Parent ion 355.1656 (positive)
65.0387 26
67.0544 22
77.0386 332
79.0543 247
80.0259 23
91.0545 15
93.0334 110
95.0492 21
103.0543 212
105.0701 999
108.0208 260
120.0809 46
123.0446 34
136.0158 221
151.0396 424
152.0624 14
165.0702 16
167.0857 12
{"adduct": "[M+H]+", "neutral_mass": "354.1580", "formula": "C20H22N2O4", "fragments": "151.0396 C8H7O3+; 108.0208 C6H4O2+; 105.0701 C8H9+; 79.0543 C6H7+; 77.0386 C6H5+", "smiles": "COc1cccc(C(=O)NCc2cccc(CN3CCCC3=O)c2)c1O", "instrument": "Bruker timsTOF Pro 2", "collision_energy": "60 eV", "ccs": "179.2"}
